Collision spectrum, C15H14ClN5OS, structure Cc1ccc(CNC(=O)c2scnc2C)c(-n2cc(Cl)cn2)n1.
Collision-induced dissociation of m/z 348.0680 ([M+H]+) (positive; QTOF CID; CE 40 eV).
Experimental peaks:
m/z	INTENSITY
98.0062	4.9
116.0498	4.1
126.0011	38.6
132.0684	12.4
143.0607	19.2
145.0755	6.6
170.0716	50.1
171.0792	40.3
179.0374	34.6
205.0402	5.0
206.0484	100.0
Collision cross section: 180.6
